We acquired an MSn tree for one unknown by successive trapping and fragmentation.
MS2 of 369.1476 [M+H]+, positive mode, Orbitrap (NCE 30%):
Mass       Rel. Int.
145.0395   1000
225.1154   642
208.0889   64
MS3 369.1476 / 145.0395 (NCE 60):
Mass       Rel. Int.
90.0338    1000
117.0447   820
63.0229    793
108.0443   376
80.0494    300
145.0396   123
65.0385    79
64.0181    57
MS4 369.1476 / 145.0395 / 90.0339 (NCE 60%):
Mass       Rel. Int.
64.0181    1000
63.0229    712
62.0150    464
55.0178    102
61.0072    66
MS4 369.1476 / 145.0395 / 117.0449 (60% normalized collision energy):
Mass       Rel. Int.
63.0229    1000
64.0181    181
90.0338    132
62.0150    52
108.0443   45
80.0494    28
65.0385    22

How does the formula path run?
C20H22ClN4O+, minus C12H17ClN2 gives C8H5N2O+, minus C2HNO gives C6H4N+
C20H22ClN4O+, minus C12H17ClN2 gives C8H5N2O+, minus CO gives C7H5N2+
{"formula": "C20H21ClN4O", "smiles": "Cc1ccc(Cl)cc1N1CCC(CNC(=O)c2c[nH]c3ncccc23)C1"}
